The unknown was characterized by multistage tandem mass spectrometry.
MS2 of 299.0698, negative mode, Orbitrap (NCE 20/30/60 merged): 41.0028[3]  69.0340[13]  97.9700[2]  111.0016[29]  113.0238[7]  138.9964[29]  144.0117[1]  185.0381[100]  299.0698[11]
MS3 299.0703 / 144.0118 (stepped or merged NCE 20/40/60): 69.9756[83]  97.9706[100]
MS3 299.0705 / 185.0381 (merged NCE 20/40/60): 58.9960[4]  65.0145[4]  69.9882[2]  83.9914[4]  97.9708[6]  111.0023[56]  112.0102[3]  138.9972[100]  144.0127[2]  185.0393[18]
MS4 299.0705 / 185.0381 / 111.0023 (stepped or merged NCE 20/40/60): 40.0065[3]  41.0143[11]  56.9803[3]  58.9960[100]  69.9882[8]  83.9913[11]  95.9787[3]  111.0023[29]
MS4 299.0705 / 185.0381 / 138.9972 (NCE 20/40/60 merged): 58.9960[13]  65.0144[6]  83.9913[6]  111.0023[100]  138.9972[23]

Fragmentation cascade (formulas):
C12H15N2O5S-, minus C7H9NO3 gives C5H6NO2S-
C12H15N2O5S-, minus C5H6O3 gives C7H9N2O2S-, minus C3H6O2 gives C4H3N2S-
C12H15N2O5S-, minus C5H6O3 gives C7H9N2O2S-, minus C2H6O gives C5H3N2OS-
adduct: [M-H]-
formula: C12H16N2O5S
smiles: CCOC(=O)c1sc(NC(=O)CCCC(=O)O)nc1C
